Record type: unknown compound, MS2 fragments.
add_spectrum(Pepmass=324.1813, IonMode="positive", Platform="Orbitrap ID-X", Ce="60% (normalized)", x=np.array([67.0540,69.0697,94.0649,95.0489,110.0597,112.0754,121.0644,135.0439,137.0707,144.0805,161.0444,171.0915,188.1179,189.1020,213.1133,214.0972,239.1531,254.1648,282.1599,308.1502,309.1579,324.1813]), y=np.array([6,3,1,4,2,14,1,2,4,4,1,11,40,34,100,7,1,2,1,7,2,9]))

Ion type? [M+H]+. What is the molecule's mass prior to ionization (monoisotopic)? 323.1746. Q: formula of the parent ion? C18H22N5O+. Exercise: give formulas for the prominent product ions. 308.1502 C17H18N5O+, 188.1179 C11H14N3+, 171.0915 C11H11N2+, 137.0707 C7H9N2O+. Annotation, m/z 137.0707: C7H9N2O+. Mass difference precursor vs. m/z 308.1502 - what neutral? CH4. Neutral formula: C18H21N5O. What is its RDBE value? 11. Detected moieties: aniline nitrogen; benzene ring; pyrimidine. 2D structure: Cc1cc2nc(Nc3nc(=O)cc(C(C)C)[nH]3)nc(C)c2cc1C.
